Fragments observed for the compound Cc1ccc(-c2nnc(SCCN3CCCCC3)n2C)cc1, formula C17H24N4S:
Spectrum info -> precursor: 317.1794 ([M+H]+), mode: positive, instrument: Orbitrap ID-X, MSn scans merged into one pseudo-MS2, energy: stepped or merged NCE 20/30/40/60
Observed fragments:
- Strong [over 30%]: 112.1120 [C7H14N+]
- Medium [5 to 30%]: 41.0386 [C3H5+]	55.0542 [C4H7+]	56.0494 [C3H6N+]	69.0698 [C5H9+]
- Weak [up to 5%]: 44.0495 [C2H6N+]	58.0651 [C3H8N+]	84.0807 [C5H10N+]	141.0697	317.1800 [C17H25N4S+]
